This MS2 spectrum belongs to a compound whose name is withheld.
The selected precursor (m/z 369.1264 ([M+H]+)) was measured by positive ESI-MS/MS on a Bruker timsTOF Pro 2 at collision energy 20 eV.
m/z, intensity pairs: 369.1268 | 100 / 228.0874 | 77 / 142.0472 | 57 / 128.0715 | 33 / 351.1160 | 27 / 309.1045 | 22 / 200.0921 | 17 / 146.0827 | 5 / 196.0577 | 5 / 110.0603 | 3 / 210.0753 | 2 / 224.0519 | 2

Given [M+H]+, one obtains M = 369.1264 - 1.0073 = 368.1191 Da.
Taking C17H18F2N2O5 from the 118 candidates at 10 ppm (+2.0 ppm error, RDBE 9).
Interpreting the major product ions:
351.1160 C17H17F2N2O4+, loss of water (H2O)
309.1045 C15H15F2N2O3+, loss of acetic acid (C2H4O2)
228.0874 C10H14NO5+, loss of C7H5F2N
142.0472 C7H6F2N+, loss of C10H13NO5
128.0715 C6H10NO2+, loss of C11H9F2NO3
The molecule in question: 2-{4-[1-(2,4-difluorophenyl)-5-oxopyrrolidine-3-carbonyl]morpholin-2-yl}acetic acid (C17H18F2N2O5), SMILES O=C(O)CC1CN(C(=O)C2CC(=O)N(c3ccc(F)cc3F)C2)CCO1.
